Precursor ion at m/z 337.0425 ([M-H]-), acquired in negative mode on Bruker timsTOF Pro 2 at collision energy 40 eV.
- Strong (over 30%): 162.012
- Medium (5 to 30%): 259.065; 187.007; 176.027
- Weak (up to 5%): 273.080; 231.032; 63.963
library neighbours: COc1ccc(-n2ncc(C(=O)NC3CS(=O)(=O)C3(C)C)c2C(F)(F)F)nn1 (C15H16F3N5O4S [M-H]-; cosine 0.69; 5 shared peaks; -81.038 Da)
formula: C15H15ClN2O3S
smiles: c1cnc2cc(Cl)ccc2c1C(=O)NC1CS(=O)(=O)C1(C)C
